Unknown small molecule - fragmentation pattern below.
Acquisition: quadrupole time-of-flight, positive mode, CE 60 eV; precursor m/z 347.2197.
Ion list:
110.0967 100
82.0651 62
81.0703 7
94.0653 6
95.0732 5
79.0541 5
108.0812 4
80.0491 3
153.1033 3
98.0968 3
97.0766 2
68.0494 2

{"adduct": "[M+H]+", "neutral_mass": "346.2117", "fragments": "110.0967 C7H12N+; 108.0812 C7H10N+; 95.0732 C6H9N+; 94.0653 C6H8N+; 82.0651 C5H8N+; 81.0703 C6H9+; 80.0491 C5H6N+; 79.0541 C6H7+", "formula": "C17H26N6O2", "rdbe": "8", "groups": "amide, tertiary amine, piperidine, pyrazole", "smiles": "CNC(=O)Cc1noc(CN2CCCCC2Cn2nc(C)cc2C)n1"}
